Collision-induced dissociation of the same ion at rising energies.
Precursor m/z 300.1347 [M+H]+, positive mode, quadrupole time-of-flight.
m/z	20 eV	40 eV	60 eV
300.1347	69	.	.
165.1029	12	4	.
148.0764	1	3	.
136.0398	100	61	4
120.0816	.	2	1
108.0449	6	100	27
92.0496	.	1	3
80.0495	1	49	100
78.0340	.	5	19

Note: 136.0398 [C7H6NO2+] is the top peak at low CE, replaced by 80.0495 [C5H6N+] once the energy is high.
Q: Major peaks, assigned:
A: 165.1029 C9H13N2O+, 136.0398 C7H6NO2+, 108.0449 C6H6NO+, 80.0495 C5H6N+, 78.0340 C5H4N+
Q: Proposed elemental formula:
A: C16H17N3O3
Q: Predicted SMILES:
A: O=C(Cn1ccccc1=O)NC1CCOC1c1cccnc1
